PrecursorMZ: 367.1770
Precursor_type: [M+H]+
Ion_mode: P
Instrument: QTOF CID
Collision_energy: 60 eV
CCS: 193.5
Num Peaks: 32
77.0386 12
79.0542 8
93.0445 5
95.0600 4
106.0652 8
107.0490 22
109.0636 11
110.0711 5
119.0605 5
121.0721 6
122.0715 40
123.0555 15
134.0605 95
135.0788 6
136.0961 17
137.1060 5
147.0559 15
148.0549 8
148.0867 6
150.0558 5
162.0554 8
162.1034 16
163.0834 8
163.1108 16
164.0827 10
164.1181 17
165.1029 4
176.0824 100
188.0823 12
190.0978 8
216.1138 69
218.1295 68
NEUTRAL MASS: 366.1692
PRECURSOR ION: C20H23N4O3+
FRAGMENTS: 218.1295 C12H16N3O+, 216.1138 C12H14N3O+, 176.0824 C9H10N3O+, 164.1181 C9H14N3+, 162.1034 C9H12N3+, 134.0605 C8H8NO+, 122.0715 C6H8N3+, 107.0490 C7H7O+
DIAGNOSTIC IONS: 77.0386 = phenyl
FORMULA: C20H22N4O3
RDBE: 12
GROUPS: amide, lactam, aniline nitrogen, benzene ring, pyridine, pyrrolidine
NAME: 3-(3-oxo-3,4-dihydro-2H-1,4-benzoxazin-4-yl)-N-[6-(pyrrolidin-1-yl)pyridin-3-yl]propanamide
SMILES: O=C(CCN1C(=O)COc2ccccc21)Nc1ccc(N2CCCC2)nc1
